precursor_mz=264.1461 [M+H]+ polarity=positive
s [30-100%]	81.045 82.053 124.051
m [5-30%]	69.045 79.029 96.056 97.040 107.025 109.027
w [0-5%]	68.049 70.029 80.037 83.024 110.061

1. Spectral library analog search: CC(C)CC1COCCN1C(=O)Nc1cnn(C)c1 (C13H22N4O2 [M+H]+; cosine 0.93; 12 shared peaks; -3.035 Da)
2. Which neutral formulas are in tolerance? C12H17N5O2 (+2.3 ppm), C10H22N3O3P (-4.0 ppm), C11H22ClN3O2 (-4.7 ppm), C7H17F4N5O (+7.2 ppm); 8 CHNOPSFCl formulas within 10 ppm
3. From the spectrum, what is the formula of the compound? C12H17N5O2
4. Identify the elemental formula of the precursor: C12H18N5O2+
5. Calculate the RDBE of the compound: 7
6. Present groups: urea, pyrazole
7. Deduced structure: Cc1noc(C)c1CN(C)C(=O)Nc1cnn(C)c1
8. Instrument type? Bruker timsTOF Pro 2
9. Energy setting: 60 eV
10. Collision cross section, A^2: 164.6
